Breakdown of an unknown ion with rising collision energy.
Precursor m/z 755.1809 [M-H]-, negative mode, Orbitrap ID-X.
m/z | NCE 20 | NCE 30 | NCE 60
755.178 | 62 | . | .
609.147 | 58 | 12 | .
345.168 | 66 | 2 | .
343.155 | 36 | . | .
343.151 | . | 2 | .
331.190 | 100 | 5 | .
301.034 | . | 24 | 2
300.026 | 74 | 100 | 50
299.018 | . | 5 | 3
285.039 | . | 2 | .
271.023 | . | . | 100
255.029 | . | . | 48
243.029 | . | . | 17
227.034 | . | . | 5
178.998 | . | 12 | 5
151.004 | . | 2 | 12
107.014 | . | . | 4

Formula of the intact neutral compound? C36H36O18
Enter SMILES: C(=CC(=O)OC1C(COC2OC(C)C(O)C(O)C2O)OC(Oc2c(-c3ccc(O)c(O)c3)oc3cc(O)cc(O)c3c2=O)C(O)C1O)c1ccc(O)cc1
Which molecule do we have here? Variabiloside E
